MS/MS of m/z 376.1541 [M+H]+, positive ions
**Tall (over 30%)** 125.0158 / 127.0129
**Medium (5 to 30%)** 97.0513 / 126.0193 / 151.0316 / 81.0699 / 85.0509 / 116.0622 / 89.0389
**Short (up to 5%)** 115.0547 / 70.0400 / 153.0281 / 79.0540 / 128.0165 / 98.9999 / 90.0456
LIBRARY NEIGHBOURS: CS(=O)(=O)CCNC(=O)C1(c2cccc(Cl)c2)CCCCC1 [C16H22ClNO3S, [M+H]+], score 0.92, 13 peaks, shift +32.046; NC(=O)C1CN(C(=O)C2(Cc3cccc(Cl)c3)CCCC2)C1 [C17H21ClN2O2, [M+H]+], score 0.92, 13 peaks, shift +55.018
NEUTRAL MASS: 375.1462
FORMULA: C18H22ClN5O2
FRAGMENTS: 151.0316 C9H8Cl+; 125.0158 C7H6Cl+; 97.0513 C3H5N4+
DIAGNOSTIC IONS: 125.0158 = chlorobenzyl
RDBE: 10
SMILES: CNC(=O)Cn1cnc(NC(=O)C2(c3cccc(Cl)c3)CCCCC2)n1
INSTRUMENT: Bruker timsTOF Pro 2
COLLISION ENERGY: 60 eV
CCS: 197.0
